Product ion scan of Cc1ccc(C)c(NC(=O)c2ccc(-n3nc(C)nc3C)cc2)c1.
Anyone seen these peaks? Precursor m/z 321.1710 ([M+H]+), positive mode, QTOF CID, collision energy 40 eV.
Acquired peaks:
# +++, 30-100%
173.095, 321.171 [C19H21N4O+]
# ++, 5-30%
159.056
# +, 0-5%
105.071 [C8H9+], 121.089 [C8H11N+], 131.050 [C9H7O+], 131.061, 133.077, 172.088 [C10H10N3+], 199.099 [C11H11N4+], 200.085
CCS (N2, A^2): 192.1
